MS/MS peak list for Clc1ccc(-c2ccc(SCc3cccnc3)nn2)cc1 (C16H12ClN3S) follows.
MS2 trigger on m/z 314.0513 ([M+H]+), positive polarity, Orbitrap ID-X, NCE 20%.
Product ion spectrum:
{"peakList": [[314.051, 100], [92.049, 12], [281.071, 10], [280.064, 8]]}
